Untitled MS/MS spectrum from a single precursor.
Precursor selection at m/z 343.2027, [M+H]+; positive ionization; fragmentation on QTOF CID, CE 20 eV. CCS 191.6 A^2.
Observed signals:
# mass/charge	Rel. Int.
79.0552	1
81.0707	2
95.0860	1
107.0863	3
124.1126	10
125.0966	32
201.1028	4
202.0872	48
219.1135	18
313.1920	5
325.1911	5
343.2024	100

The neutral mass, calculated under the [M+H]+ assumption, is 343.2027 - 1.0073 = 342.1954 Da.
Even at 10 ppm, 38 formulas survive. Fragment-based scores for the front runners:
C20H26N2O3 +3.2 ppm, 97%
C10H24F2N8O3 +4.3 ppm, 96%
C15H27ClN6O +5.7 ppm, 94%
The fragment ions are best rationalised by C20H26N2O3 (delta +3.2 ppm, RDBE 9).
Observed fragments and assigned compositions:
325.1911 C20H25N2O2+, loss of water (H2O)
313.1920 C19H25N2O2+, loss of formaldehyde (CH2O)
219.1135 C12H15N2O2+, loss of C8H12O
202.0872 C12H12NO2+, loss of C8H15NO
201.1028 C12H13N2O+, loss of C8H14O2
125.0966 C8H13O+, loss of C12H14N2O2
124.1126 C8H14N+, loss of C12H13NO3
107.0863 C8H11+, loss of C12H16N2O3
Structural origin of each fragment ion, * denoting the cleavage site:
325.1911 *CCC(C)(NC(=O)c1cccc(NC(=O)C2CC2C)c1)C(*)C1CC1
313.1920 *CC(C)(NC(=O)c1cccc(NC(=O)C2CC2C)c1)C(*)C1CC1
219.1135 *NC(=O)c1cccc(NC(=O)C2CC2C)c1
202.0872 *C(=O)c1cccc(NC(=O)C2CC2C)c1
The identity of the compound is CC1CC1C(=O)Nc1cccc(C(=O)NC2(C)CCOC2C2CC2)c1, formula C20H26N2O3.
